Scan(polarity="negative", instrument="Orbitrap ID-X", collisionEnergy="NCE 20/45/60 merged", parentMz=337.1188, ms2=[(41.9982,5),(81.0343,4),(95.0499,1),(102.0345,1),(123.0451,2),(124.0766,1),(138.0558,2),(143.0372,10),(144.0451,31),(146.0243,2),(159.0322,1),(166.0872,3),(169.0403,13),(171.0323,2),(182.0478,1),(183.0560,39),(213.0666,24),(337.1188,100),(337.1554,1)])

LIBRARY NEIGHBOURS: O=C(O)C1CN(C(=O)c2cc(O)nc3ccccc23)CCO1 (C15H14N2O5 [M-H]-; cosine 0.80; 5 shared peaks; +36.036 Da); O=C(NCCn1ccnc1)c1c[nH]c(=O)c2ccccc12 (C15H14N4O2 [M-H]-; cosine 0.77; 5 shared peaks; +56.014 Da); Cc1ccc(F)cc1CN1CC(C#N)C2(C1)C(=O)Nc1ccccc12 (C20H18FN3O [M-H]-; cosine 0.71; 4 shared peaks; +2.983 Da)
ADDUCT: [M-H]-
FORMULA: C19H18N2O4
FRAGMENTS: 213.0666 C12H9N2O2-; 183.0560 C11H7N2O-; 169.0403 C10H5N2O-; 144.0451 C9H6NO-; 143.0372 C9H5NO-
DIAGNOSTIC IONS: 41.9982 = cyanate
SMILES: N1(C(=O)c2c[nH]c(=O)c3ccccc23)CCOCC1c1ccc(C)o1
